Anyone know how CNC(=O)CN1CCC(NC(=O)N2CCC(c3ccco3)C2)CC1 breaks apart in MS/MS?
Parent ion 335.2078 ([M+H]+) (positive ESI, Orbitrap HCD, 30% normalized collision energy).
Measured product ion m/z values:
    96.0808  3 "C6H10N+"
    138.0915  12 "C8H12NO+"
    139.0867  40 "C7H11N2O+"
    155.1180  2 "C8H15N2O+"
    198.1239  100 "C9H16N3O2+"
